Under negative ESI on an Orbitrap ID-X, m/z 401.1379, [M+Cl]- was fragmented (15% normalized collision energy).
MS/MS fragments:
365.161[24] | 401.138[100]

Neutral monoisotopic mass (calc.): 366.1692. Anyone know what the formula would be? C20H22N4O3. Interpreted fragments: 365.161 C20H21N4O3-. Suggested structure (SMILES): O=C(NCc1ccccc1)Nc1ccc2onc(CN3CCOCC3)c2c1.
